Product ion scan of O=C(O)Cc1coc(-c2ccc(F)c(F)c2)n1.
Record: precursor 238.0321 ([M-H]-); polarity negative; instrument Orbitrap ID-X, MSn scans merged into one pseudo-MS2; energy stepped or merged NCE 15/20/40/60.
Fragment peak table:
30-100%: 55.0187	153.0154	194.0415 [C10H6F2NO-]
5-30%: 85.0082	93.0142 [C6H2F-]	98.0034	113.0032	113.0205 [C6H3F2-]	118.0096	138.0157	238.0312 [C11H6F2NO3-]
0-5%: 41.0030 [C2HO-]	105.0144	111.0113	133.0093	146.0408 [C9H5FN-]
